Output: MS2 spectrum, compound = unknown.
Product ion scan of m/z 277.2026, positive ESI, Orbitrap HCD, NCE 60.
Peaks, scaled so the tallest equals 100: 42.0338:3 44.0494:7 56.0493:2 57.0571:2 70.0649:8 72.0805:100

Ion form [M+H]+; neutral M computed as 277.2026 - 1.0073 = 276.1953.
Filtering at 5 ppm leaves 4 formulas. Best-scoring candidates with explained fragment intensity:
C15H24N4O +1.1 ppm, 100%
C15H32S2 +2.8 ppm, 0%
C12H25FN4O2 -3.0 ppm, 100%
C13H29N2O2P -4.9 ppm, 100%
Candidate C15H24N4O preferred (+1.1 ppm, RDBE 6); candidates such as C12H25FN4O2 achieve the same coverage only with more heteroatom kinds.
Sub-formulas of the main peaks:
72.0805 C4H10N+, loss of C11H15N3O
70.0649 C4H8N+, loss of C11H17N3O
44.0494 C2H6N+, loss of C13H19N3O
42.0338 C2H4N+, loss of C13H21N3O
Best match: CN(C)CCn1ccc(NC(=O)C2CC23CCCC3)n1 [C15H24N4O]
